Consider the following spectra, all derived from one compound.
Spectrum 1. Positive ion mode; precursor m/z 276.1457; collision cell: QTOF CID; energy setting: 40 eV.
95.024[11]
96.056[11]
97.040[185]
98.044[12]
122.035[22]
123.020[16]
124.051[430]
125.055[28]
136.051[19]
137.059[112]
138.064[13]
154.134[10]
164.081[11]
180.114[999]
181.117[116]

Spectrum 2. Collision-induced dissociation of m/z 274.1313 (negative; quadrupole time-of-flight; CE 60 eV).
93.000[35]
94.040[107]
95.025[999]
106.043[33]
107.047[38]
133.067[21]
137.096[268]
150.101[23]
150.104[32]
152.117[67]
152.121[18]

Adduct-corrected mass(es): 275.1384 from 276.1457 as [M+H]+, 275.1386 from 274.1313 as [M-H]-.
{"formula": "C13H17N5O2", "fragments": "from the [M+H]+ precursor, 180.114 C9H14N3O+, 124.051 C5H6N3O+, 97.040 C4H5N2O+", "smiles": "CC(C)Cc1cc(NC(=O)c2ccc(=O)[nH]n2)n(C)n1"}
